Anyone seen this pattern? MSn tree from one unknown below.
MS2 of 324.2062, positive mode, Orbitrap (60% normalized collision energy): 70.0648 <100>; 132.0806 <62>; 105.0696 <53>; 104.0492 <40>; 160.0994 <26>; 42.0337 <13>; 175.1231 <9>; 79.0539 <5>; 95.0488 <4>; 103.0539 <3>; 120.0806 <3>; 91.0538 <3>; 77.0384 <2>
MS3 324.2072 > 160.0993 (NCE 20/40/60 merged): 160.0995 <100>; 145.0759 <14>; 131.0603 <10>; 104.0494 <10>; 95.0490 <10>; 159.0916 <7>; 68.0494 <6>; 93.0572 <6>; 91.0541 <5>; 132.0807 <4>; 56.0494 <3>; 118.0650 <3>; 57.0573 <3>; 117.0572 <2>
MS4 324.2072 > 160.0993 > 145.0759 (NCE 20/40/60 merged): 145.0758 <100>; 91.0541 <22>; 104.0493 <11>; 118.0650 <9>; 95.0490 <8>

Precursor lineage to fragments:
C20H26N3O+ -(C10H14NO)-> C10H12N2+ -(CH3)-> C9H9N2+
Question: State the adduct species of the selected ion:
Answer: [M+H]+
Question: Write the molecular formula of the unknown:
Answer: C20H25N3O
Question: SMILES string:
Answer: c1cc(CNC(=O)CN2CCN(c3ccccc3)CC2)ccc1C
